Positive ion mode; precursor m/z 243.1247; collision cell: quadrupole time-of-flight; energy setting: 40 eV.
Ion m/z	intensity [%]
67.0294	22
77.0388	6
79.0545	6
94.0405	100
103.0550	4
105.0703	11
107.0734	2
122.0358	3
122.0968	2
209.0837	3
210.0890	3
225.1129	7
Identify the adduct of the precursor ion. [M+H]+
Determine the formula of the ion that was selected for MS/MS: C13H15N4O+
Neutral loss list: H2O (water) to 225.1129
Hallmark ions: 77.0388 = phenyl
Formula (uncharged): C13H14N4O
Rings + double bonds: 9
Connectivity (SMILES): Cc1ccc(NC(=O)c2nccnc2N)cc1C
